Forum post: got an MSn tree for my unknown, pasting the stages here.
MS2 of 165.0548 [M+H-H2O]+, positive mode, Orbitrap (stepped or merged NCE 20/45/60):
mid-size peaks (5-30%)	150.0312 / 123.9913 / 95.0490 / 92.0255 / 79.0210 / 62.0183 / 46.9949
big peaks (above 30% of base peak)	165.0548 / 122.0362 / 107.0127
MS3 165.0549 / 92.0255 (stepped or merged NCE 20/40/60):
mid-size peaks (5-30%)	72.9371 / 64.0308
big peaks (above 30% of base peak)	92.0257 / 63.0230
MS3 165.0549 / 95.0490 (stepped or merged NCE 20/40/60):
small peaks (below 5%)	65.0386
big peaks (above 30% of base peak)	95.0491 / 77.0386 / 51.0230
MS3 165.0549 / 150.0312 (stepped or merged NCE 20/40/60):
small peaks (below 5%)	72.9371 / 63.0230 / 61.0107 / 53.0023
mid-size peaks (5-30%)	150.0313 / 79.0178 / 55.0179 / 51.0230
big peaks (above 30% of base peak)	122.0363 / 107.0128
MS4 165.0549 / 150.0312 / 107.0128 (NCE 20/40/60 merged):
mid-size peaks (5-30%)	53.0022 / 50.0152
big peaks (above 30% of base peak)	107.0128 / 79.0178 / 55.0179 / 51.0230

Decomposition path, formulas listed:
C9H9O3+, minus C3H5O2 gives C6H4O+
C9H9O3+, minus C3H2O2 gives C6H7O+
C9H9O3+, minus CH3 gives C8H6O3+, minus C2H3O gives C6H3O2+
Q: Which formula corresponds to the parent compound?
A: C9H10O4
Q: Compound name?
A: 2,6-DIMETHOXYBENZOIC ACID
Q: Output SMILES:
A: COc1cccc(OC)c1C(=O)O
